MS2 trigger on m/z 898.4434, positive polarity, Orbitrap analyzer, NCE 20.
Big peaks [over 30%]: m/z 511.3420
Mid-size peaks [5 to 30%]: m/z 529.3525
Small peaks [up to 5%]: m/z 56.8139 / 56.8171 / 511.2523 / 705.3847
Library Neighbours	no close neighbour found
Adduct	[M+NH4]+
Formula	C44H64O18
Fragments	529.3525 C32H49O6+; 511.3420 C32H47O5+
Rdbe	13
Class	Prenol lipids / Terpene glycosides
Groups	carboxylic acid; ester; ketone; alcohol; glycoside
Smiles	CC(=O)OC1CC(C)(C(=O)O)CC2C3=CC(=O)C4C5(C)CCC(OC6OC(C(=O)O)C(O)C(O)C6OC6OC(C(=O)O)C(O)C(O)C6O)C(C)(C)C5CCC4(C)C3(C)CCC12C
Name	22-Acetoxyglycyrrhizin
Reported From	Glycyrrhiza inflata, Glycyrrhiza uralensis and others
